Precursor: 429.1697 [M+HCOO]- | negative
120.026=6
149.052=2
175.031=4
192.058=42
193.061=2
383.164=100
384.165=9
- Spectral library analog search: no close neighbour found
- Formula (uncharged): C19H21FN6O2
- Fragment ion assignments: 383.164 C19H20FN6O2-, 192.058 C9H7FN3O-, 175.031 C9H4FN2O-, 120.026 C7H3FN-
- Give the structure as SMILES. CN1C(=O)CCC(NC(=O)NCc2ccc(C#N)c(F)c2)C1c1ccnn1C
- Which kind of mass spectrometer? Bruker timsTOF Pro 2
- Energy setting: stepped 20/40/60 eV
- Collision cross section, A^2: 201.5
